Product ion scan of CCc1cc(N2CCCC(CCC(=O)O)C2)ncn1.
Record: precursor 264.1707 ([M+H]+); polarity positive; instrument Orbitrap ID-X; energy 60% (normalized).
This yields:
**+++, over 30%** 264.171 [C14H22N3O2+]; 202.134 [C12H16N3+]; 176.118 [C10H14N3+]; 150.103 [C8H12N3+]; 137.095 [C7H11N3+]; 136.087 [C7H10N3+]; 124.087 [C6H10N3+]
**++, 5 to 30%** 190.134 [C11H16N3+]
